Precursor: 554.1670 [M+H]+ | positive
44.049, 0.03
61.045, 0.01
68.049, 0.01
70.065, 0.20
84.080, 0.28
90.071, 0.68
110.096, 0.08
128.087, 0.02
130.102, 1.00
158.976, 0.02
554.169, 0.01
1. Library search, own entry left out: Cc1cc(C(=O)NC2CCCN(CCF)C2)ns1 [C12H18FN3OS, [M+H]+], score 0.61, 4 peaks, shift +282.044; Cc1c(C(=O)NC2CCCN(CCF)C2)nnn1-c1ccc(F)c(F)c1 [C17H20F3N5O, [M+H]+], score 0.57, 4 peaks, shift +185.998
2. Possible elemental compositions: C21H32F5NO6S2 (+1.1 ppm), C31H30Cl2FNO3 (+1.9 ppm), C19H33Cl2N9O2S2 (+3.9 ppm); 283 CHNOPSFCl formulas within 5 ppm
3. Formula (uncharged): C31H30Cl2FNO3
4. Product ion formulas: 130.102 C7H13FN+, 110.096 C7H12N+, 90.071 C4H9FN+, 84.080 C5H10N+, 70.065 C4H8N+
5. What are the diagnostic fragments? 70.065 = pyrrolinium (proline/pyrrolidine immonium)
6. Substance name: Amcenestrant
7. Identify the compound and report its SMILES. O=C(O)c1ccc2c(c1)CCCC(c1ccc(Cl)cc1Cl)=C2c1ccc(OC2CCN(CCCF)C2)cc1
8. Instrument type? Orbitrap ID-X
9. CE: NCE 45
